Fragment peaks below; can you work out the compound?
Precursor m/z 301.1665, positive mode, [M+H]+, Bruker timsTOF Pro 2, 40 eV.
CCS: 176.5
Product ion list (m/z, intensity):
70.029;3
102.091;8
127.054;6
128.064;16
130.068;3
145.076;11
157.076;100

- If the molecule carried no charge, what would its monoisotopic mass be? 300.1586
- Dominant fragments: 157.076 C10H9N2+; 145.076 C9H9N2+; 102.091 C5H12NO+
- Fragment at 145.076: C9H9N2+
- Which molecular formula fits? C16H20N4O2
- how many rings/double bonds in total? 9
- What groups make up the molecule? urea; benzene ring; morpholine; pyrazole
- Candidate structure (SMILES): c1cc(-c2ccc(CNC(=O)N3CCOC(C)C3)cc2)[nH]n1
